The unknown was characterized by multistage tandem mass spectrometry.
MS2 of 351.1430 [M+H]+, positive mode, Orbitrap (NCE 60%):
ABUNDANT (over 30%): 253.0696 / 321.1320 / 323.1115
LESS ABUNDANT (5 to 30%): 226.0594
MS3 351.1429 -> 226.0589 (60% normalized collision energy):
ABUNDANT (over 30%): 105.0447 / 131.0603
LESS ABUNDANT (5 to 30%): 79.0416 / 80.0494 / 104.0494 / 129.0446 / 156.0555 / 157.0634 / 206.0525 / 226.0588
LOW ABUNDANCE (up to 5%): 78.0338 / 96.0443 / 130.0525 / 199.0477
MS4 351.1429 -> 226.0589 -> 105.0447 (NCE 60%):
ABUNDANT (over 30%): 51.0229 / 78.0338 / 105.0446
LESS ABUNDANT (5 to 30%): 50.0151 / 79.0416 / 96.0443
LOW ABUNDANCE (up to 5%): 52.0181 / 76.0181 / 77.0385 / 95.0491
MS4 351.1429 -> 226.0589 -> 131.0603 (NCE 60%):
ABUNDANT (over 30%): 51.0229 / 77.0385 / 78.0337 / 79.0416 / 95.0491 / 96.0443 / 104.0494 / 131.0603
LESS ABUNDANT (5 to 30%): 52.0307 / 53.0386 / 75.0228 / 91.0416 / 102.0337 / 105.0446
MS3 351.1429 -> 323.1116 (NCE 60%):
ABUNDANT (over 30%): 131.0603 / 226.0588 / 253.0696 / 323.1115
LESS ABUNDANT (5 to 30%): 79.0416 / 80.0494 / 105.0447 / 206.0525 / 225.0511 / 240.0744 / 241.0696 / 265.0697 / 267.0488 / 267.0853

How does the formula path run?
C17H18F3N4O+ -(C7H11NO)-> C10H7F3N3+
C17H18F3N4O+ -(C2H4)-> C15H14F3N4O+
Formula: C17H17F3N4O
Smiles: FC(F)(F)c1cc(N2CCC3(CCO3)CC2)nc(-c2ccncc2)n1
